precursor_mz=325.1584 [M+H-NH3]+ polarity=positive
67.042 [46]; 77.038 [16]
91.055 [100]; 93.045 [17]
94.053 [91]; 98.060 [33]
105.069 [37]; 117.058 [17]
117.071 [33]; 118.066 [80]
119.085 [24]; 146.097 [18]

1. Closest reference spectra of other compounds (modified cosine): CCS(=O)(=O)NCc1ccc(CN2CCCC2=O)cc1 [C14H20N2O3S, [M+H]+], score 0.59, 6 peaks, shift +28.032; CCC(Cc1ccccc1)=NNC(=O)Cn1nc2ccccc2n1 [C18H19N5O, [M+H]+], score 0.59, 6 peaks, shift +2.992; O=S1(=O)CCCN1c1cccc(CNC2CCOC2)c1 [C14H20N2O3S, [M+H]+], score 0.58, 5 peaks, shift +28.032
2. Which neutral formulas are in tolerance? C16H27N3O3S (+1.1 ppm), C13H28FN3O4S (-2.3 ppm), C18H28ClNO3 (+5.6 ppm), C17H28NO4P (+6.1 ppm); 38 CHNOPSFCl formulas within 10 ppm
3. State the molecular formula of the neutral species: C16H27N3O3S
4. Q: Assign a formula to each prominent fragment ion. 146.097 C10H12N+, 119.085 C9H11+, 118.066 C8H8N+, 117.071 C9H9+, 105.069 C8H9+, 98.060 C5H8NO+, 91.055 C7H7+, 67.042 C4H5N+
5. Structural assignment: CC1CN(S(=O)(=O)NCC(N)c2ccc(C(C)C)cc2)CCO1
6. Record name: N-{2-amino-2-[4-(propan-2-yl)phenyl]ethyl}-2-methylmorpholine-4-sulfonamide
7. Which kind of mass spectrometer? Bruker timsTOF Pro 2
8. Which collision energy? 60 eV
9. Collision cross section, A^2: 176.3
